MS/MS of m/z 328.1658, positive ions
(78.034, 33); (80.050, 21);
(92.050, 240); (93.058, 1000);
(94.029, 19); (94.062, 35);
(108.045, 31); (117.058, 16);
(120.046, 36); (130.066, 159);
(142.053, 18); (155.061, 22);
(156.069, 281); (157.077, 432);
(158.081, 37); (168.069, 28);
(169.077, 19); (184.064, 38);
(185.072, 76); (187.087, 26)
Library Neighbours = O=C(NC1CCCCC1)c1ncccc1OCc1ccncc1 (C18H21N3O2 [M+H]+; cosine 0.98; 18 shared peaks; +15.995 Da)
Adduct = [M+H]+
Candidate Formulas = C18H21N3O3 (+0.7 ppm), C11H21N9OS (-1.4 ppm), C14H25F3NO2P (+3.1 ppm), C12H23F2N3O5 (-6.3 ppm); 37 CHNOPSFCl formulas within 10 ppm
Formula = C18H21N3O3
Smiles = O=C(NC1CCC(O)CC1)c1ncccc1OCc1ccncc1
Instrument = Bruker timsTOF Pro 2
Collision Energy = 60 eV
Ccs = 188.2
